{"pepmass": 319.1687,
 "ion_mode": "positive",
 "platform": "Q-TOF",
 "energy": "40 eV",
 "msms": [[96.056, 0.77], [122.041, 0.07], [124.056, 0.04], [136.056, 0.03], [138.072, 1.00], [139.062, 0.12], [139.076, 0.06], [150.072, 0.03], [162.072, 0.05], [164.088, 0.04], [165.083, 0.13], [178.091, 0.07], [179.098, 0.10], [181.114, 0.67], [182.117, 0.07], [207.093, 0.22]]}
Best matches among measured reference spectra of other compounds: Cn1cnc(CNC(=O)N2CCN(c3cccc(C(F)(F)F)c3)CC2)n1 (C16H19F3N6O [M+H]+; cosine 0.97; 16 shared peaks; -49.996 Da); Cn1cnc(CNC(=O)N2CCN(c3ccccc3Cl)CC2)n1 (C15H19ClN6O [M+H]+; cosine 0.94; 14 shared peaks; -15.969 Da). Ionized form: [M+H]+. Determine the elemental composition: C15H19FN6O. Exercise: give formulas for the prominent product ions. 207.093 C11H12FN2O+; 181.114 C10H14FN2+; 179.098 C10H12FN2+; 165.083 C9H10FN2+; 139.062 C5H7N4O+; 138.072 C8H9FN+; 122.041 C7H5FN+; 96.056 C4H6N3+. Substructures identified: aniline nitrogen, urea, benzene ring, piperazine, aryl fluoride. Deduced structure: Cn1cnc(CNC(=O)N2CCN(c3ccccc3F)CC2)n1.
